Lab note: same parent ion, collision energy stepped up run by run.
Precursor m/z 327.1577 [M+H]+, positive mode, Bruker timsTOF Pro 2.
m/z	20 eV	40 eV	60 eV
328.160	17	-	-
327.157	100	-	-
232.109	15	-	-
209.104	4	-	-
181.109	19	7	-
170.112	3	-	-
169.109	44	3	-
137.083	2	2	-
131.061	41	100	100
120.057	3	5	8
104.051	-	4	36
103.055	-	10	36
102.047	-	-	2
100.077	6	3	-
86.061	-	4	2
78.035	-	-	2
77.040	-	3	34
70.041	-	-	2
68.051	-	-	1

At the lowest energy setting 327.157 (C16H19N6O2+) is the base peak; at the highest, 131.061 (C8H7N2+) is.
{"fragments": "232.109 C12H14N3O2+; 181.109 C8H13N4O+; 169.109 C7H13N4O+; 131.061 C8H7N2+; 77.040 C6H5+", "formula": "C16H18N6O2", "smiles": "COC1CC(c2ncn[nH]2)N(C(=O)Cn2ncc3ccccc32)C1"}
